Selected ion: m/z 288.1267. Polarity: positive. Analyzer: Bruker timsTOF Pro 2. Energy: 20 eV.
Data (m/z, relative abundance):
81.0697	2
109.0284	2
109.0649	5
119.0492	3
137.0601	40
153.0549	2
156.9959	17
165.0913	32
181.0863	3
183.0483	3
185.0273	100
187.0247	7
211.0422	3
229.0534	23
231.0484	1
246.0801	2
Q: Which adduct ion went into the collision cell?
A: [M+H]+
Q: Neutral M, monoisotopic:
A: 287.1191
Q: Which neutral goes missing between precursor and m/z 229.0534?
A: C3H9N
Q: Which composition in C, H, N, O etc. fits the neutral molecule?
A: C13H21NO4S
Q: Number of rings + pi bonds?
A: 4
Q: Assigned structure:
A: CCOc1ccc(OCC)c(S(=O)(=O)NC(C)C)c1
Q: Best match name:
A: 2,5-diethoxy-N-(propan-2-yl)benzene-1-sulfonamide
